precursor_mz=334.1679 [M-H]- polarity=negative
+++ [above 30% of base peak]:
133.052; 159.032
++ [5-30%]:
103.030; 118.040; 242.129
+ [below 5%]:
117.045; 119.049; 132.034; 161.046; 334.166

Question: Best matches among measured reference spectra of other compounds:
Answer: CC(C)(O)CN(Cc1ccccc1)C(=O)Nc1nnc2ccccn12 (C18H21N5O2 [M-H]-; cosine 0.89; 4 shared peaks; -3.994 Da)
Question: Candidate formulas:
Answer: C16H30FNOS2 (-0.3 ppm), C19H21N5O (+1.7 ppm), C14H27FN3O3P (-6.7 ppm), C13H26ClN5O3 (+8.2 ppm), C10H24F3N5O4 (-8.5 ppm); 28 CHNOPSFCl formulas within 10 ppm
Question: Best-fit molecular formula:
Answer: C19H21N5O
Question: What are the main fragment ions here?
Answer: 159.032 C7H3N4O-, 133.052 C6H5N4-, 118.040 C6H4N3-
Question: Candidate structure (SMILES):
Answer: O=C(Nc1nnc2ccccn12)N1CCCC1CCc1ccccc1
Question: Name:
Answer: 2-(2-phenylethyl)-N-{[1,2,4]triazolo[4,3-a]pyridin-3-yl}pyrrolidine-1-carboxamide
Question: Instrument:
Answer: Bruker timsTOF Pro 2
Question: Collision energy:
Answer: 40 eV
Question: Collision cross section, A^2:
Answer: 187.2
